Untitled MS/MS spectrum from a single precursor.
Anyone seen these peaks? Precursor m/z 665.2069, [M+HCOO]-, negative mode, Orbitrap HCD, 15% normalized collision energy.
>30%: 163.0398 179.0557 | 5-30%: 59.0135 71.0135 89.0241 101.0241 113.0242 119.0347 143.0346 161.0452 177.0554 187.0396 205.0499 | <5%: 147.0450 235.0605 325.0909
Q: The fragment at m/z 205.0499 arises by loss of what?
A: C20H28O12
Q: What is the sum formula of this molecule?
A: C30H36O14
Q: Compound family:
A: Terpene glycosides
Q: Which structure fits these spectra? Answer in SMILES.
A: CC1=CC(=O)C2(OC3OC(C)C(O)C(OC(=O)C=Cc4ccccc4)C3O)C=COC(OC3OC(CO)C(O)C(O)C3O)C12
